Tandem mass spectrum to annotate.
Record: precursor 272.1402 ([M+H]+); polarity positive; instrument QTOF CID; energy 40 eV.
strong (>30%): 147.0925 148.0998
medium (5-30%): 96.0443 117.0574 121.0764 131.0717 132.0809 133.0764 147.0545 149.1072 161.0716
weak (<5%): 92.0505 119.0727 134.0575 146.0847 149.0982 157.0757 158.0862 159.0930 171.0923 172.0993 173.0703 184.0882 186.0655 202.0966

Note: [M+H]+ assumed; M = 272.1402 - 1.0073 = 271.1329 Da.
Note: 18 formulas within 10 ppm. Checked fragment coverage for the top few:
C12H18FN3O3 -1.1 ppm, 89%
C15H17N3O2 +3.1 ppm, 99%
C10H18ClN7 +6.3 ppm, 94%
C8H14FN9O +8.8 ppm, 99%
C12H21N3O2S -9.3 ppm, 86%
Coverage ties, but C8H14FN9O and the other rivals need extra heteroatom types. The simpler C15H17N3O2 is right (+3.1 ppm; RDBE 9).
Given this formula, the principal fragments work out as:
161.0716 C9H9N2O+, loss of C6H9NO
149.1072 C9H13N2+, loss of C6H5NO2
148.0998 C9H12N2+, loss of C6H6NO2
147.0925 C9H11N2+, loss of C6H7NO2
132.0809 C9H10N+, loss of C6H8N2O2
121.0764 C7H9N2+, loss of C8H9NO2
96.0443 C5H6NO+, loss of C10H12N2O
Taken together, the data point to Cc1cc(CC(=O)Nc2ccc3c(c2)CCCN3)no1 (C15H17N3O2).
